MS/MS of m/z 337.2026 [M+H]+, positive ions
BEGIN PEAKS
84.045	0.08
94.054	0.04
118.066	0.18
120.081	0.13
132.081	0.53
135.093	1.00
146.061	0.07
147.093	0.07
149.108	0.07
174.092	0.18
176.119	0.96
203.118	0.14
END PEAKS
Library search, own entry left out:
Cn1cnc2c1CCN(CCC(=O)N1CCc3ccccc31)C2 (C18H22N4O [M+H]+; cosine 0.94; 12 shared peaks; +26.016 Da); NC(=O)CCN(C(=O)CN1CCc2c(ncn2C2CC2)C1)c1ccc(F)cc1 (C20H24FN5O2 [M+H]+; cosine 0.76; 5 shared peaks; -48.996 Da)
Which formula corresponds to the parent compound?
C20H24N4O
Which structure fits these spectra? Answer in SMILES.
O=C(CCN1CCc2c(ncn2C2CC2)C1)N1CCc2ccccc21
MS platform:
Bruker timsTOF Pro 2
CE:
40 eV
CCS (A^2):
187.8
